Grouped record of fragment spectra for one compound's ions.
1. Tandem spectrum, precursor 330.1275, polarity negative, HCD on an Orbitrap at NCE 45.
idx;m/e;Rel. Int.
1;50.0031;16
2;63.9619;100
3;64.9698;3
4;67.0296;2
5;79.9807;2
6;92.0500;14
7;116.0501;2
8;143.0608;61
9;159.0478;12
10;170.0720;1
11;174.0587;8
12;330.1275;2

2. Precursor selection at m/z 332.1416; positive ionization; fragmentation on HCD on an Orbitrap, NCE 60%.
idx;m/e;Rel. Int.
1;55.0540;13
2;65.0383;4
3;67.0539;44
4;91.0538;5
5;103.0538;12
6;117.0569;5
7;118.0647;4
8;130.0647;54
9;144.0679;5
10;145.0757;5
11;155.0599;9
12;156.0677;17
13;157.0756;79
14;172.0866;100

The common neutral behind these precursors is 331.1348 from 330.1275 as [M-H]-, 331.1343 from 332.1416 as [M+H]+.
Provide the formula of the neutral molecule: C17H21N3O2S. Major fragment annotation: from the [M+H]+ precursor, 172.0866 C10H10N3+; 157.0756 C10H9N2+; 156.0677 C10H8N2+; 67.0539 C5H7+; 55.0540 C4H7+. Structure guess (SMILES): O=S(=O)(CC1CC2(CC2)C1)NCc1ccccc1-n1ccnc1.
